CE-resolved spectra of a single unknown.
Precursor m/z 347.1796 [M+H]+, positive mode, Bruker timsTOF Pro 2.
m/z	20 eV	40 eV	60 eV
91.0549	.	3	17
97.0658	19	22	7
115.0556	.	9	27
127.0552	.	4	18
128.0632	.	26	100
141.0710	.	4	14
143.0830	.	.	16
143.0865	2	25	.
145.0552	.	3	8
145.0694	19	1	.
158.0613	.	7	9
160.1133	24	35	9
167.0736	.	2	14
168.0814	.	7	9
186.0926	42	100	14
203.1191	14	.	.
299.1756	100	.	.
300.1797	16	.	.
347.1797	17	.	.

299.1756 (C18H23N2O2+) dominates at low energy and 128.0632 (C10H8+) at high energy.
Assign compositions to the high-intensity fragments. 299.1756 C18H23N2O2+; 203.1191 C12H15N2O+; 186.0926 C12H12NO+; 167.0736 C12H9N+; 160.1133 C11H14N+; 145.0694 C7H13OS+; 143.0865 C11H11+; 141.0710 C11H9+
What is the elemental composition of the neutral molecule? C19H26N2O2S
Structure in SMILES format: CSC1(CNC(=O)N2CCC=C(c3ccccc3)C2)CCOCC1
